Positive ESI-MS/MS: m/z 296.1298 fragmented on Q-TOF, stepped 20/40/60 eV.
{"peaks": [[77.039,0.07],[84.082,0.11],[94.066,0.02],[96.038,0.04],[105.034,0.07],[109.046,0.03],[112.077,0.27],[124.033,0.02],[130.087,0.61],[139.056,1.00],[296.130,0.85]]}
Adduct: [M+H]+
Formula: C15H18FNO4
Smiles: COc1ccc(CC(=O)N2CCC(C(=O)O)CC2)cc1F
